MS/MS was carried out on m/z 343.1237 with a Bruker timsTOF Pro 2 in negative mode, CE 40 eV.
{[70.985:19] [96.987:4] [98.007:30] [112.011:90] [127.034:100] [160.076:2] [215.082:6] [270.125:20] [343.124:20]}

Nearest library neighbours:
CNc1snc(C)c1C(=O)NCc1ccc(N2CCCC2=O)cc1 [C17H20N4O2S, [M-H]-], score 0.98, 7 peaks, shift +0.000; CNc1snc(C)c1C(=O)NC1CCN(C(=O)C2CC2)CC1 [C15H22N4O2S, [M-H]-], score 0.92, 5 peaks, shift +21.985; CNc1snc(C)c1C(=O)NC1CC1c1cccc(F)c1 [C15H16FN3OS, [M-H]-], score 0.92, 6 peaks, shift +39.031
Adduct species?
[M-H]-
Anyone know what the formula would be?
C17H20N4O2S
What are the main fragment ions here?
215.082 C12H11N2O2-; 127.034 C5H7N2S-; 112.011 C4H4N2S-; 98.007 C4H4NS-
What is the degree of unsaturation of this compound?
10
Resolved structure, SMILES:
CNc1snc(C)c1C(=O)NCc1cccc(N2CCCC2=O)c1
Structure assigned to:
3-methyl-5-(methylamino)-N-{[3-(2-oxopyrrolidin-1-yl)phenyl]methyl}-1,2-thiazole-4-carboxamide
